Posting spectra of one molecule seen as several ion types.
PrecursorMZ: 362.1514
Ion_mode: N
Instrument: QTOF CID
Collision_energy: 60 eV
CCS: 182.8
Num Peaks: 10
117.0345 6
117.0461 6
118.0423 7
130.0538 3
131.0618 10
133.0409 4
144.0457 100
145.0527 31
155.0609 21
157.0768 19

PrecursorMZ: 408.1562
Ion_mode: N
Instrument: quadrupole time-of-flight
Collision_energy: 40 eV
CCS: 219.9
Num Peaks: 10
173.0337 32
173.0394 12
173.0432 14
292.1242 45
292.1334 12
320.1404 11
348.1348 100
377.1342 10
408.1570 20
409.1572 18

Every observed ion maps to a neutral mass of 363.1587 from 362.1514 as [M-H]-, 363.1580 from 408.1562 as [M+HCOO]-.
Chemical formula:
C21H21N3O3
Fragment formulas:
from the [M-H]- precursor, 157.0768 C10H9N2-, 155.0609 C10H7N2-, 144.0457 C9H6NO-, 131.0618 C8H7N2-, 117.0461 C7H5N2-
Structure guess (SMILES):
COc1ccc2[nH]cc(CC(=O)Nc3ccccc3N3CCCC3=O)c2c1
Any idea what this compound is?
2-(5-methoxy-1H-indol-3-yl)-N-[2-(2-oxopyrrolidin-1-yl)phenyl]acetamide
